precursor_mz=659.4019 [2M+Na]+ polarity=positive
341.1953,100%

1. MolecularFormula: C17H26N4O2
2. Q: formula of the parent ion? C34H52N8NaO4+
3. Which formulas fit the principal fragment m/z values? 341.1953 C17H26N4NaO2+
4. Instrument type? Bruker timsTOF Pro 2
5. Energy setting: 60 eV
6. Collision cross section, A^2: 254.2
